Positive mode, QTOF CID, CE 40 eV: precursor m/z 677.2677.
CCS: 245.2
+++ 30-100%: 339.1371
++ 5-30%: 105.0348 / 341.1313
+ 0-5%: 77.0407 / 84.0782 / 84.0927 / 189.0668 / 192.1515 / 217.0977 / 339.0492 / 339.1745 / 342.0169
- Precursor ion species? [2M+H]+
- What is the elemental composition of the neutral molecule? C16H22N2O4S
- SMILES: C1(NC(=O)CS(=O)(=O)CC)CCN(C(=O)c2ccccc2)CC1
- Proper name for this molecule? N-(1-benzoylpiperidin-4-yl)-2-(ethanesulfonyl)acetamide
